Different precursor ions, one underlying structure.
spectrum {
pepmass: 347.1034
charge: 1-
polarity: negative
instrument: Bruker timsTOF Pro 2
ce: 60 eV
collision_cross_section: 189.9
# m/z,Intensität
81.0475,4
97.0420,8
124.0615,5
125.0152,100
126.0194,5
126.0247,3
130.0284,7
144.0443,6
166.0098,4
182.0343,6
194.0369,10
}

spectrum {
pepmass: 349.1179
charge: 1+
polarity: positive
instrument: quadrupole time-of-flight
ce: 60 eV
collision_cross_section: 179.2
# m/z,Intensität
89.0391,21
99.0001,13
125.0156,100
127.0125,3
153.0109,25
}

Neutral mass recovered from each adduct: 348.1107 from 347.1034 as [M-H]-; 348.1106 from 349.1179 as [M+H]+.
Neutral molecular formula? C15H17ClN6O2
Q: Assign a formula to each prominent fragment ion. from the [M+H]+ precursor, 153.0109 C8H6ClO+; 125.0156 C7H6Cl+; 89.0391 C7H5+
Annotated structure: Cc1cc(Cl)ccc1C(=O)N1CCN(C(=O)Cn2cnnn2)CC1
Assigned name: 1-[4-(4-chloro-2-methylbenzoyl)piperazin-1-yl]-2-(1H-1,2,3,4-tetrazol-1-yl)ethan-1-one
